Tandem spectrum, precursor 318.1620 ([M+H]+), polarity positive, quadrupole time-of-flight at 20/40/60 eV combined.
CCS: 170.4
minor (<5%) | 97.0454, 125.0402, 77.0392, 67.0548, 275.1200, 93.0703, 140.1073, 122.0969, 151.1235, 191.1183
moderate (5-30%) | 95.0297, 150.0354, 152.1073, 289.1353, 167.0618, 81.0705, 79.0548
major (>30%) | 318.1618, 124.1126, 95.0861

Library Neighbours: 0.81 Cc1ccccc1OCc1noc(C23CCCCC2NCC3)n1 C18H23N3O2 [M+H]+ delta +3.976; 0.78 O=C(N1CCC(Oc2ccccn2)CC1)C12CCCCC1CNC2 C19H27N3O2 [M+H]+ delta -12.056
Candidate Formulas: C12H23F4N3S (-0.5 ppm), C17H20FN3O2 (+2.4 ppm), C15H25FNO3P (-2.8 ppm), C14H24ClF4N (+4.4 ppm), C10H25F2N5S2 (+8.8 ppm); 31 CHNOPSFCl formulas within 10 ppm
Formula: C17H20FN3O2
Fragments: 289.1353 C16H18FN2O2+; 167.0618 C8H8FN2O+; 124.1126 C8H14N+; 95.0861 C7H11+; 95.0297 C6H4F+
Rdbe: 9
Smiles: Fc1cccc(OCc2noc(C34CCCCC3CNC4)n2)c1
